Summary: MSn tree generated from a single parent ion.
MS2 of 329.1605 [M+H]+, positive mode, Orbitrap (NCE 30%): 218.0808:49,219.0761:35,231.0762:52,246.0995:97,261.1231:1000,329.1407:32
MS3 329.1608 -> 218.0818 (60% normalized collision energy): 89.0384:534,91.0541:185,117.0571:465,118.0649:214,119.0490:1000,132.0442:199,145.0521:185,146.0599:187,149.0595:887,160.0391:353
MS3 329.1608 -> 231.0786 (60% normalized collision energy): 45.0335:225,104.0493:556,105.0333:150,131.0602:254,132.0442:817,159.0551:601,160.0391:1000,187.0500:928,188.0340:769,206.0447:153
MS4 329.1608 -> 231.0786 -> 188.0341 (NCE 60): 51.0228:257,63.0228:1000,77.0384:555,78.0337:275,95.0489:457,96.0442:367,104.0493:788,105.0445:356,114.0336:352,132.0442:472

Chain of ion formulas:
C17H21N4O3+ -(C5H9N3)-> C12H12NO3+
Formula	C17H20N4O3
Smiles	C(CNC(=O)c1cc2c(OC)ccc(OC)c2n1C)n1ccnc1
